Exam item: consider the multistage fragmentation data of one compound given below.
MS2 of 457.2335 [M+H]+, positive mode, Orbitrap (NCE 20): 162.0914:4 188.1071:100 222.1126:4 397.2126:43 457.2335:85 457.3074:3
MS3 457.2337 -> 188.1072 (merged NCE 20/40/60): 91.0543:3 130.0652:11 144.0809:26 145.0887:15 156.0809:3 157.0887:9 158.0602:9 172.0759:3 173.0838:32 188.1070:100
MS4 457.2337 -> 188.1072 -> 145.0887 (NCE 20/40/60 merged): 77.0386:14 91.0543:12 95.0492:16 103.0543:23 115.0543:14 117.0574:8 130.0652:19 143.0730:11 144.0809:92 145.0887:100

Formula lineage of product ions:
C25H33N2O6+ -(C13H19NO5)-> C12H14NO+ -(C2H3O)-> C10H11N+
{"formula": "C25H32N2O6", "smiles": "CCC12C=CCN3CCC4(c5ccc(OC)cc5N(C)C4C(O)(C(=O)OC)C1OC(C)=O)C32", "name": "Vindoline"}
